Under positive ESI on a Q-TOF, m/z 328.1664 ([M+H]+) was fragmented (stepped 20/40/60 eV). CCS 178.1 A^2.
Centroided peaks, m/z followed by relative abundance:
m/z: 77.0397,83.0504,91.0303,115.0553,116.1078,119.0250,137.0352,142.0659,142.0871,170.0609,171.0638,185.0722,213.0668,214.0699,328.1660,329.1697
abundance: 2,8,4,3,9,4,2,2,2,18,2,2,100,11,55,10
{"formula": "C18H21N3O3", "smiles": "CN(CC1CCOC1)C(=O)Nc1cccc(Oc2ccccc2)n1"}
